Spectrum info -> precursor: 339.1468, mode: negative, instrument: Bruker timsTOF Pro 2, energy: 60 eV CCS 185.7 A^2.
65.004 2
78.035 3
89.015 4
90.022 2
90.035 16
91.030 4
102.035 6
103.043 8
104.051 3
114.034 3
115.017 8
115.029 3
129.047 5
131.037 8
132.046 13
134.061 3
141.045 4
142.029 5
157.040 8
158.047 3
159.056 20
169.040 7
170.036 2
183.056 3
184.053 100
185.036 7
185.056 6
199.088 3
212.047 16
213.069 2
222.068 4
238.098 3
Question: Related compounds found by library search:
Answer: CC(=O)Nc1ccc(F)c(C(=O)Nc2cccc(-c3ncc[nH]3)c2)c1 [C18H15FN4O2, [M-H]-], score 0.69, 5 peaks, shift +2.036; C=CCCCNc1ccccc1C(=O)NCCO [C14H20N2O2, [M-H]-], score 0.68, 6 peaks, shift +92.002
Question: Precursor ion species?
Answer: [M-H]-
Question: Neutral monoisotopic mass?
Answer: 340.1535
Question: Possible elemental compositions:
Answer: C18H20N4O3 (+1.6 ppm), C16H22F2N4S (+2.2 ppm), C15H30Cl2N2S (+10.0 ppm); 50 CHNOPSFCl formulas within 10 ppm
Question: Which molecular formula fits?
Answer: C18H20N4O3
Question: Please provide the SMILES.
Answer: Cc1noc(C)c1NC(=O)c1cc(C2CC2)nc2onc(C(C)C)c12
